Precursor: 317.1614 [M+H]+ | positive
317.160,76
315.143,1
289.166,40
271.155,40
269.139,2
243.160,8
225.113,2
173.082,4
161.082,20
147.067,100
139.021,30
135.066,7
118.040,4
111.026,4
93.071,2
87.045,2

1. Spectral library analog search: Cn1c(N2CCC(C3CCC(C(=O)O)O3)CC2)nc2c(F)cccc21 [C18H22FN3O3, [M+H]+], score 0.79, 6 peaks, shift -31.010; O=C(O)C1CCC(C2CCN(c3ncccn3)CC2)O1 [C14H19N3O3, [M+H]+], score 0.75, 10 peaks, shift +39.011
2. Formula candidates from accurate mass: C16H20N4O3 (+1.8 ppm), C8H25ClN8OS (-6.1 ppm), C9H25FN6OS2 (+8.2 ppm); 36 CHNOPSFCl formulas within 10 ppm
3. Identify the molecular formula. C16H20N4O3
4. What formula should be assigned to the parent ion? C16H21N4O3+
5. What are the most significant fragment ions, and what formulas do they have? 289.166 C15H21N4O2+, 271.155 C15H19N4O+, 243.160 C14H19N4+, 161.082 C8H9N4+, 147.067 C7H7N4+
6. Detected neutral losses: CO (carbon monoxide) to 289.166; CH2O2 (formic acid (or H2O + CO)) to 271.155
7. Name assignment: (2R,5S)-5-(1-{7H-pyrrolo[2,3-d]pyrimidin-4-yl}piperidin-4-yl)oxolane-2-carboxylic acid
8. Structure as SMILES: C1CC(C2CCN(c3ncnc4[nH]ccc34)CC2)OC1C(=O)O
9. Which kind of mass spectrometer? Bruker timsTOF Pro 2
10. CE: 40 eV
11. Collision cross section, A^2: 167.6
